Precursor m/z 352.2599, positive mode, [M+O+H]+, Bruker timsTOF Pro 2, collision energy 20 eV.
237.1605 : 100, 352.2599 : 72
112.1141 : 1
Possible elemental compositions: C19H33N3O2 (+1.3 ppm), C16H34FN3O3 (-2.1 ppm), C17H38NO3P (-3.6 ppm), C18H38ClNO2 (-4.2 ppm); 11 CHNOPSFCl formulas within 10 ppm
Predicted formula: C19H33N3O2
Formula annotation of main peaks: 237.1605 C13H21N2O2+
Identify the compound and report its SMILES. CC(CN1CCCCCC1)NC(=O)CCc1ncc(C(C)(C)C)o1
